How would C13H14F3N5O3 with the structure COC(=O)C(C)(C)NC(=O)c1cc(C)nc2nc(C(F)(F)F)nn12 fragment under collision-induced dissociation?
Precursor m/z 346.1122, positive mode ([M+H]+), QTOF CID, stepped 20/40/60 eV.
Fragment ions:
mz,intensity,formula
79.0298,2,
197.0647,5,
201.0392,42,C7H4F3N4+
217.0705,20,
219.0500,3,
228.0504,6,C8H5F3N5+
229.0357,5,
246.0608,5,C8H7F3N5O+
258.0972,33,C10H11F3N5+
286.0928,100,C13H12N5O3+
346.1136,4,C13H15F3N5O3+
